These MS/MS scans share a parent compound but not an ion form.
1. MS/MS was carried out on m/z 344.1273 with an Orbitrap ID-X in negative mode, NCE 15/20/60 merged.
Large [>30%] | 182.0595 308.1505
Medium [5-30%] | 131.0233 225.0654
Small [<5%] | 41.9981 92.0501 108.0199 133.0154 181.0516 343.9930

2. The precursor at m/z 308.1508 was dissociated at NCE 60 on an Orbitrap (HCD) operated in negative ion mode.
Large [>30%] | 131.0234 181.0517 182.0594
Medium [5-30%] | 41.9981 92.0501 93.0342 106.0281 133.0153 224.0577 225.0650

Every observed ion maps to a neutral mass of 309.1579 from 344.1273 as [M+Cl]-, 309.1581 from 308.1508 as [M-H]-.
Question: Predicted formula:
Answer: C17H19N5O
Question: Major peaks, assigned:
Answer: from the [M+Cl]- precursor, 308.1505 C17H18N5O-; 225.0654 C11H7N5O-; 182.0595 C10H6N4-; 133.0154 C5HN4O-; 131.0233 C5HN5-
Question: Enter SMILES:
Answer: c1ccc(Oc2nc(NC3CCCCC3)c3[nH]cnc3n2)cc1
